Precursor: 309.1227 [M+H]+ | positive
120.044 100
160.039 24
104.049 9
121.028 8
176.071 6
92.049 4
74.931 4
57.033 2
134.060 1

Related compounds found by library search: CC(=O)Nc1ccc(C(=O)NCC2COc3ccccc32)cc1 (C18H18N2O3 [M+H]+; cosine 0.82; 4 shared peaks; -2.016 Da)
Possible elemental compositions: C18H16N2O3 (-2.2 ppm), C18H19ClF2 (+3.5 ppm), C11H22ClN4O2P (-4.8 ppm); 23 CHNOPSFCl formulas within 5 ppm
State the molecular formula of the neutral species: C18H16N2O3
Which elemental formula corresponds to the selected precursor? C18H17N2O3+
Write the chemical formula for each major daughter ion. 160.039 C9H6NO2+, 120.044 C7H6NO+, 104.049 C7H6N+, 92.049 C6H6N+
Index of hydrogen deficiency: 12
Propose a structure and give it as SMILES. c1cc(NC(=O)CC)ccc1-c1nc2c(C)cccc2c(=O)o1
Instrument: Orbitrap ID-X
Energy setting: NCE 60%
